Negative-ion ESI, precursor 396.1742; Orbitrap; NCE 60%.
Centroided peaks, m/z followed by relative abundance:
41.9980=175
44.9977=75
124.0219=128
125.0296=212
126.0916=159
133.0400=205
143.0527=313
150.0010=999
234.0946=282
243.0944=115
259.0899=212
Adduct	[M-H]-
Formula	C22H27N3O2S
Smiles	N1(Cc2ccccc2)CCc2c(sc(NC(=O)C3CCCCC3)c2C(N)=O)C1
